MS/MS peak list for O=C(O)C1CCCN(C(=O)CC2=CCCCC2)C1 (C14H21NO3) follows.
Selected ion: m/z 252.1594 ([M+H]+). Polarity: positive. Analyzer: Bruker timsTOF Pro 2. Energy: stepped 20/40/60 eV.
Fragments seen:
strong (>30%): 84.0815 130.0868 252.1598
medium (5-30%): 79.0549 81.0708 95.0862 112.0765 123.0810 128.0713 156.0661 234.1499
weak (<5%): 93.0706
